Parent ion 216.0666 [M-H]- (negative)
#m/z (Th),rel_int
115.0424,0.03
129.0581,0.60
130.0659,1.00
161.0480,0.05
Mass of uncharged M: 217.0739
Formula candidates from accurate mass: C12H11NO3 (-0.1 ppm), C10H13F2NS (+0.9 ppm), C7H12ClN5O (+3.9 ppm), C6H12N5O2P (+4.7 ppm); 5 CHNOPSFCl formulas within 5 ppm
Molecular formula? C12H11NO3
Connectivity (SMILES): Cc1ccccc1-c1noc(C)c1C(=O)O
MS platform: Orbitrap ID-X
Which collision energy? NCE 60%
